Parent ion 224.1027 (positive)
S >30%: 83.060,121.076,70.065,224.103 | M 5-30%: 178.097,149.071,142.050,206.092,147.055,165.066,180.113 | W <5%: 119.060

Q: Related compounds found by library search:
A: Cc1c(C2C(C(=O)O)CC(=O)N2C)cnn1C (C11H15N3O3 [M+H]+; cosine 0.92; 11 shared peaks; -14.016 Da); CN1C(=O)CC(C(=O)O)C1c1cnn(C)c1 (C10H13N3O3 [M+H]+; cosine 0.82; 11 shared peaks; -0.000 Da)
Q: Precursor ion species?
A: [M+H]+
Q: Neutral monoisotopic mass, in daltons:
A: 223.0957
Q: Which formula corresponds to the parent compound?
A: C10H13N3O3
Q: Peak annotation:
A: 206.092 C10H12N3O2+; 178.097 C9H12N3O+; 149.071 C8H9N2O+; 147.055 C8H7N2O+; 142.050 C6H8NO3+; 121.076 C7H9N2+; 83.060 C4H7N2+; 70.065 C4H8N+
Q: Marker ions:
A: 70.065 = pyrrolinium (proline/pyrrolidine immonium)
Q: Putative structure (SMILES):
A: CN1C(=O)CC(C(=O)O)C1c1ccnn1C
Q: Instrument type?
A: Orbitrap ID-X
Q: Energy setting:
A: 30% (normalized)
